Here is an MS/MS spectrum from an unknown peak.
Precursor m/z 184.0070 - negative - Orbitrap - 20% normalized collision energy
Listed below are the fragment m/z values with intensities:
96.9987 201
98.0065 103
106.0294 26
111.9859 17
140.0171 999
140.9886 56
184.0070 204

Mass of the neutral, [M-H]- basis: 184.0070 + 1.0073 = 185.0143 Da
Tolerance 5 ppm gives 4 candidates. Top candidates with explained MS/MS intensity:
C5H9F2NS2 -0.9 ppm, 22%
C7H7NO3S -2.1 ppm, 100%
C5HF2N5O -3.5 ppm, 0%
C4H5F2NO5 +3.8 ppm, 0%
Checked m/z 140.0171 again - fits C6H6NOS- under C7H7NO3S, nothing fits under C5H9F2NS2.
We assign C7H7NO3S, which fits the MS/MS peaks best (-2.1 ppm; RDBE = 5).
Main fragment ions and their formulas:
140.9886 C5H3NO2S-, loss of C2H3O
140.0171 C6H6NOS-, loss of carbon dioxide (CO2)
98.0065 C4H4NS-, loss of C3H2O3
96.9987 C4H3NS-, loss of C3H3O3
Give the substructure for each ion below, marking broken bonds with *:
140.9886 *Nc1ccc(C(=O)O)s1
140.0171 *c1ccc(NC(C)=O)s1
98.0065 *Nc1ccc(*)s1
96.9987 *Nc1ccc(*)s1
Our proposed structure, s1c(NC(C)=O)ccc1C(=O)O, matches the formula C7H7NO3S.
What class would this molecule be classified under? N-arylamides
